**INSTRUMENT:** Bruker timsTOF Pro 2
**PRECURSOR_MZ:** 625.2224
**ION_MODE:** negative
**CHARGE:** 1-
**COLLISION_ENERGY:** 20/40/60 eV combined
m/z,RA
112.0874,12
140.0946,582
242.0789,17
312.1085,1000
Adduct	[2M-H]-
Formula	C13H14F3N5O
Fragments	140.0946 C5H10N5-
Smiles	CCCC(NC(=O)Cc1cc(F)c(F)cc1F)c1nnn[nH]1
